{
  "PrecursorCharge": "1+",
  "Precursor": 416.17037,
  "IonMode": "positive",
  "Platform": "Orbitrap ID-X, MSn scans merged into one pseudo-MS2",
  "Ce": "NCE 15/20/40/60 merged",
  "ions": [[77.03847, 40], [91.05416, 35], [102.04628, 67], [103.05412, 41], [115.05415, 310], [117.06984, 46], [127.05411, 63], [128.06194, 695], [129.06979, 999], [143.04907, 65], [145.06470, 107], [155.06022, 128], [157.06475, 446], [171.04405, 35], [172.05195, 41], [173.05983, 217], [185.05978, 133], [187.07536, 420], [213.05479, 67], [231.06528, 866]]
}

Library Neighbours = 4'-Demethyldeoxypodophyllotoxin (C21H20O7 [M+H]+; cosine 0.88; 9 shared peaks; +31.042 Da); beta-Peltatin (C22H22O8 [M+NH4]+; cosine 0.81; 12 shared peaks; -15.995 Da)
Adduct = [M+NH4]+
Formula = C22H22O7
Fragments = 231.06528 C13H11O4+; 187.07536 C12H11O2+; 185.05978 C12H9O2+; 173.05983 C11H9O2+; 157.06475 C11H9O+; 129.06979 C10H9+; 128.06194 C10H8+; 115.05415 C9H7+
Np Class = Shikimates and Phenylpropanoids; Lignans; Arylnaphthalene and aryltetralin lignans
Groups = lactone, methoxy, benzene ring
Smiles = c1c2c(cc3c1C(c1cc(OC)c(OC)c(OC)c1)C1C(=O)OCC1C3)OCO2
Name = Deoxypodophyllotoxin
Reported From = Anthriscus sylvestris, Podophyllum peltatum, Sinopodophyllum hexandrum and 25 more
